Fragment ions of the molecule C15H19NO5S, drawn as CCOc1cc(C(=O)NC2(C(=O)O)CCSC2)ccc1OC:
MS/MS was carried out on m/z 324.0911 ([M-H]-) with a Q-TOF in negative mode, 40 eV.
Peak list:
234.113	99	C13H16NO3-
204.066	50	C11H10NO3-
193.087	47
190.051	77	C10H8NO3-
189.043	13	C10H7NO3-
178.063	15	C10H10O3-
150.069	100	C9H10O2-
121.029	40	C7H5O2-
Collision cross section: 183.8
